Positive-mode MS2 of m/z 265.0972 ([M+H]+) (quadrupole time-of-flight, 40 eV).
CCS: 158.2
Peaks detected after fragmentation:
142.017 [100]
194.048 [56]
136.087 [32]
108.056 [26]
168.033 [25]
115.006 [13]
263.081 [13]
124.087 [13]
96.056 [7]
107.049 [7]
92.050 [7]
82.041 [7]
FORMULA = C11H13ClN6
SMILES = Clc1cnc(N2CCC(c3nnc[nH]3)CC2)nc1
